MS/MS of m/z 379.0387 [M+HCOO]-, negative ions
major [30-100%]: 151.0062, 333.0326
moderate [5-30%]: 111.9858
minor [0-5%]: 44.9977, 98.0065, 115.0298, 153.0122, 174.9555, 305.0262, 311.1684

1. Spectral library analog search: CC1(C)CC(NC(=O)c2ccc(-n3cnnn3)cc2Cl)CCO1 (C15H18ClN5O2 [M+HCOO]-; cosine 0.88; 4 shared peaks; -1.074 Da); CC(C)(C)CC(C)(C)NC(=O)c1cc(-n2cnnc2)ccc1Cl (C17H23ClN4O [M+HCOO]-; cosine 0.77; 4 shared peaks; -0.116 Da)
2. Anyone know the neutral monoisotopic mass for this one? 334.0404
3. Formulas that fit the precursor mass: C15H14ClF3OS (-0.3 ppm), C13H11ClN6OS (+0.4 ppm), C11H15F4O3PS (-3.2 ppm), C10H18Cl2FN2O3P (-3.3 ppm); 56 CHNOPSFCl formulas within 5 ppm
4. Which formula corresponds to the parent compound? C13H11ClN6OS
5. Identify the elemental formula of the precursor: C14H12ClN6O3S-
6. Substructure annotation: amide; benzene ring; thiazole; aryl chloride
7. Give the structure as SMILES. Cc1ncc(CNC(=O)c2ccc(-n3cnnn3)cc2Cl)s1
8. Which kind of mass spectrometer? Orbitrap ID-X
9. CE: NCE 20%
